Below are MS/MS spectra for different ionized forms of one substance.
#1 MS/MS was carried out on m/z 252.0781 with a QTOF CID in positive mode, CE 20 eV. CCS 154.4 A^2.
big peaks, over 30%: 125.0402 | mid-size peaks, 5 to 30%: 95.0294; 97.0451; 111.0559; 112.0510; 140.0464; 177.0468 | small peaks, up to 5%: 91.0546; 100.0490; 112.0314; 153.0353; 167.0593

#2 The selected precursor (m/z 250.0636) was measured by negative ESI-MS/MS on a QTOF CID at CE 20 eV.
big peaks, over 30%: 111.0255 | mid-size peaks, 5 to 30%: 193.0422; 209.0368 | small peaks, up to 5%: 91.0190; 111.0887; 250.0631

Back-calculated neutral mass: 251.0708 from 252.0781 as [M+H]+, 251.0709 from 250.0636 as [M-H]-.
{"formula": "C11H10FN3O3", "fragments": "from the [M+H]+ precursor, 125.0402 C7H6FO+; 112.0510 C4H6N3O+; 97.0451 C6H6F+; 95.0294 C6H4F+", "smiles": "Cc1nonc1NC(=O)COc1ccc(F)cc1"}
